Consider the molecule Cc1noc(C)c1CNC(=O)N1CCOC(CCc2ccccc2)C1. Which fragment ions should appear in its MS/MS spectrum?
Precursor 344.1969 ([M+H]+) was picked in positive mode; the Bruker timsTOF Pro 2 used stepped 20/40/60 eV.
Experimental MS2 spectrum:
DOMINANT (above 30% of base peak): [91.055 [C7H7+]; 98.061 [C5H8NO+]; 131.086 [C10H11+]; 192.139 [C12H18NO+]; 218.118 [C13H16NO2+]; 247.145 [C14H19N2O2+]]
INTERMEDIATE (5-30%): [68.050 [C4H6N+]; 105.071 [C8H9+]; 110.061 [C6H8NO+]; 116.063 [C9H8+]; 129.070 [C10H9+]; 153.067 [C7H9N2O2+]; 344.198 [C19H26N3O3+]]
MINOR (below 5%): [88.040 [C3H6NO2+]; 100.076 [C5H10NO+]; 111.058 [C5H7N2O+]]
Collision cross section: 172.6
